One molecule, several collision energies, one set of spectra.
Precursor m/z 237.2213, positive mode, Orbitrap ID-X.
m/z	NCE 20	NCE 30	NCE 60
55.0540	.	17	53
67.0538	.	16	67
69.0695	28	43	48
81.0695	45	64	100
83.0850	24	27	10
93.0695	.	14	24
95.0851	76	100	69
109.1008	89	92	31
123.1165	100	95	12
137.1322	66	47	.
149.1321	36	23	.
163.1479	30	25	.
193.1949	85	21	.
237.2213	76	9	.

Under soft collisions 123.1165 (C9H15+) leads; under hard collisions 81.0695 (C6H9+) leads.
1. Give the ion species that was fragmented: [M+H-H2O]+
2. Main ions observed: 193.1949 C14H25+, 163.1479 C12H19+, 149.1321 C11H17+, 137.1322 C10H17+, 123.1165 C9H15+, 109.1008 C8H13+, 95.0851 C7H11+, 93.0695 C7H9+
3. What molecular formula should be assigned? C16H30O2
4. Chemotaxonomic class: Organooxygen compounds
5. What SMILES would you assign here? CC1(C)CCCC2(C)C1CCC(C)(O)C2CCO
6. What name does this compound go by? Ambroxdiol
